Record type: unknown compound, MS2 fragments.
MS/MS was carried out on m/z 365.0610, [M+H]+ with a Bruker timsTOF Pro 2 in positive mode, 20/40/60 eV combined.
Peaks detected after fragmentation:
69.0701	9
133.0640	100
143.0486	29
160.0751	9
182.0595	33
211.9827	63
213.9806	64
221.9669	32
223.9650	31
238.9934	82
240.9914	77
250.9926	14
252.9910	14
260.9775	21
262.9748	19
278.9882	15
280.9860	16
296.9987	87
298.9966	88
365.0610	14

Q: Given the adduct [M+H]+, what is the neutral mass? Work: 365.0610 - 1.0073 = 364.0537 Da.
The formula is C15H17BrN4O2 (+0.6 ppm, RDBE 9).
MS2 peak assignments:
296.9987 C10H10BrN4O2+, loss of C5H8
278.9882 C10H8BrN4O+, loss of C5H10O
260.9775 C10H6BrN4+, loss of C5H12O2
250.9926 C9H8BrN4+, loss of C6H10O2
238.9934 C8H8BrN4+, loss of C7H10O2
221.9669 C8H5BrN3+, loss of C7H13NO2
69.0701 C5H9+, loss of C10H9BrN4O2
The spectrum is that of N-[5-bromo-2-(1H-1,2,4-triazol-1-yl)phenyl]-2-(cyclopentyloxy)acetamide, C15H17BrN4O2, SMILES O=C(COC1CCCC1)Nc1cc(Br)ccc1-n1cncn1.
